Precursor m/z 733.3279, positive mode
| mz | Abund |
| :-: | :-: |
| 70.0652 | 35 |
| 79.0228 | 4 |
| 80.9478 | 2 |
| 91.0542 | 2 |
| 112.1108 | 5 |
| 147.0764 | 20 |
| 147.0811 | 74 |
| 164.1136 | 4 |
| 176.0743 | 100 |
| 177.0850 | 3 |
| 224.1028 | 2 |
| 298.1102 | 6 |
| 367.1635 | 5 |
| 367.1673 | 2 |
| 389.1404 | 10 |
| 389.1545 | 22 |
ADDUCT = [2M+H]+
NEUTRAL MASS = 366.1613
FORMULA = C18H26N2O4S
FRAGMENTS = 176.0743 C7H14NO2S+; 147.0811 C10H11O+; 70.0652 C4H8N+
GROUPS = amide; sulfonamide; benzene ring; pyrrolidine
SMILES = CCCS(=O)(=O)N1CCCC1C(=O)NCCc1ccc2c(c1)CCO2
INSTRUMENT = Bruker timsTOF Pro 2
COLLISION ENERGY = 60 eV
CCS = 263.2
